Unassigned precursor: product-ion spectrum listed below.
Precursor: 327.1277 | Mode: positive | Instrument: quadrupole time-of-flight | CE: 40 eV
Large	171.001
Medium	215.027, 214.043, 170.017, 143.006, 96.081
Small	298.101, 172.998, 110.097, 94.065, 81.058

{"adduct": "[M+H]+", "neutral_mass": "326.1197", "precursor_ion": "C16H21ClFN2O2+", "fragments": "215.027 C10H9ClFO2+; 214.043 C10H10ClFNO+; 171.001 C8H5ClFO+; 170.017 C8H6ClFN+; 96.081 C6H10N+", "formula": "C16H20ClFN2O2", "rdbe": "7", "groups": "amide; secondary amine; benzene ring; piperidine; morpholine; aryl fluoride; aryl chloride", "smiles": "Cc1ccc(C(=O)N2CCOC3(CCNCC3)C2)c(F)c1Cl"}
